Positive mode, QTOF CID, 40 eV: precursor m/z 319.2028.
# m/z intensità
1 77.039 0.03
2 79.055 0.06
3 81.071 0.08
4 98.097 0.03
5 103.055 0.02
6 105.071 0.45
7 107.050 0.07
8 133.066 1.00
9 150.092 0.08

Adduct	[M+H]+
Formula	C18H26N2O3
Smiles	c1ccc2c(c1)OCC(NC(=O)NCCC1CC(OCC)C1)C2
Name	1-(3,4-dihydro-2H-1-benzopyran-3-yl)-3-[2-(3-ethoxycyclobutyl)ethyl]urea
